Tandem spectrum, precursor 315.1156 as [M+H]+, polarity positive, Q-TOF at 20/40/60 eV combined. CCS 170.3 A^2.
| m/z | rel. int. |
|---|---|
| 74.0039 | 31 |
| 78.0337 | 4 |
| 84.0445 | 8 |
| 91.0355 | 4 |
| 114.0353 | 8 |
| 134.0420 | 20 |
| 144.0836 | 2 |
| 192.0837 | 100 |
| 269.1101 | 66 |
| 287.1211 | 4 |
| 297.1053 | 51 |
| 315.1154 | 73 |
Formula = C14H16F2N2O4
Precursor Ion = C14H17F2N2O4+
Fragments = 297.1053 C14H15F2N2O3+, 269.1101 C13H15F2N2O2+, 192.0837 C8H12F2NO2+
Groups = carboxylic acid; amide; pyridine; morpholine
Smiles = CC1CN(C(=O)c2ccc(C(=O)O)nc2)CC(C)(C(F)F)O1
